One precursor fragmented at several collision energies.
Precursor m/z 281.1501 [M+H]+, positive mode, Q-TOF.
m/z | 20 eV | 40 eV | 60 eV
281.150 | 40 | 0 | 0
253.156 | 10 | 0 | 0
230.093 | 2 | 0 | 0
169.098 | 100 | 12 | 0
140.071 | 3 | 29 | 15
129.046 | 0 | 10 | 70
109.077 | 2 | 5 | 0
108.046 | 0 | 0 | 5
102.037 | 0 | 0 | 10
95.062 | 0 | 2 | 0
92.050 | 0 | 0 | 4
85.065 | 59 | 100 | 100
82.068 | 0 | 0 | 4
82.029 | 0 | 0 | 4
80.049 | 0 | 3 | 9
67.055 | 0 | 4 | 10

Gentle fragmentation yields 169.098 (C8H13N2O2+) as the main ion, while stronger fragmentation makes 85.065 (C5H9O+) the main ion.
1. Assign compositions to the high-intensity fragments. 169.098 C8H13N2O2+; 140.071 C7H10NO2+; 129.046 C8H5N2+; 102.037 C7H4N+; 85.065 C5H9O+; 67.055 C5H7+
2. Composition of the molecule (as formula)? C14H20N2O4
3. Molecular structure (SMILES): COCc1cc(C2CN(C(=O)C3OCCC3C)C2)no1
